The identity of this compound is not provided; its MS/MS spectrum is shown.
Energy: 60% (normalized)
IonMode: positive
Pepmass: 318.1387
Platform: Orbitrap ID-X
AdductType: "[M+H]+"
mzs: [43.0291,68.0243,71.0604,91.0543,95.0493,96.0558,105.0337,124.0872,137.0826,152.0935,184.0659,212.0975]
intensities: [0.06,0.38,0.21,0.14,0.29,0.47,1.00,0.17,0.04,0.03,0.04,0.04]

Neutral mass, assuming [M+H]+: 318.1387 - 1.0073 = 317.1314 Da.
Candidates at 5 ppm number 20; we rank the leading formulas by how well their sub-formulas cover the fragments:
C15H19N5OS +1.2 ppm, 100%
C12H20FN5O2S -2.4 ppm, 100%
C12H17F2N5O3 +4.7 ppm, 100%
C14H21ClFN3O2 +2.5 ppm, 97%
While C15H19N5OS and C12H17F2N5O3 explain an equal share of the peaks, the assignment goes to C15H19N5OS (+1.2 ppm, RDBE 9).
Candidate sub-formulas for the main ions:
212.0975 C8H14N5S+, loss of C7H6O
184.0659 C6H10N5S+, loss of C9H10O
152.0935 C6H10N5+, loss of C9H10OS
137.0826 C6H9N4+, loss of C9H11NOS
105.0337 C7H5O+, loss of C8H15N5S; benzoyl
91.0543 C7H7+, loss of C8H13N5OS
Suggested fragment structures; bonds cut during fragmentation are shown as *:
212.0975 *CSc1nc(NCC)nc(NCC)n1
105.0337 *C(=O)c1ccccc1
Answer: C15H19N5OS, CCNc1nc(NCC)nc(SCC(=O)c2ccccc2)n1
